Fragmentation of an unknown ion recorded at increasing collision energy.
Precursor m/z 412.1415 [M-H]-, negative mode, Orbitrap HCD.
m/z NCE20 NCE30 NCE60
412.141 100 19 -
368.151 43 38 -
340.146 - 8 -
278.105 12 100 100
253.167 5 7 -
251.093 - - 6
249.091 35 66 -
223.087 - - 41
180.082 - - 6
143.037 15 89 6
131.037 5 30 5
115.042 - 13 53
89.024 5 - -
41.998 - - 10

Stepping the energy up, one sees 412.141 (C23H18N5O3-) lose its lead to 278.105 (C15H12N5O-).
FORMULA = C23H19N5O3
SMILES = O=C(O)c1ccc(Cn2cc(-c3ccc(C(=O)NCc4cccnc4)cc3)nn2)cc1
NAME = 4-((4-(4-((Pyridin-3-ylmethyl)carbamoyl)phenyl)-1H-1,2,3-triazol-1-yl)methyl)benzoic acid
